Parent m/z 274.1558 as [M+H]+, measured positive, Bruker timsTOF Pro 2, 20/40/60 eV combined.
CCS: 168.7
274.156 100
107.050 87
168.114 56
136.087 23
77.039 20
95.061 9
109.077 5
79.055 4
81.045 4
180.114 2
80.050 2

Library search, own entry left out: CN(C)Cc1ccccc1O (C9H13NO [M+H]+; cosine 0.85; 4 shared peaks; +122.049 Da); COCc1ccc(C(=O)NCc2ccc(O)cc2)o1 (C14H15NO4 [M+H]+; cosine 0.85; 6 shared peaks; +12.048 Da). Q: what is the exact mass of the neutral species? 273.1477. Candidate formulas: C15H19N3O2 (+2.9 ppm), C8H16FN9O (+8.6 ppm), C12H23N3O2S (-9.4 ppm); 13 CHNOPSFCl formulas within 10 ppm. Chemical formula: C15H19N3O2. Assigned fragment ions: 168.114 C8H14N3O+; 136.087 C7H10N3+; 107.050 C7H7O+; 95.061 C5H7N2+; 77.039 C6H5+. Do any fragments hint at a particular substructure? 107.050 = hydroxybenzyl, 77.039 = phenyl. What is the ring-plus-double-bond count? 8. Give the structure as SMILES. COCc1nc(C)cc(N(C)Cc2ccc(O)cc2)n1.
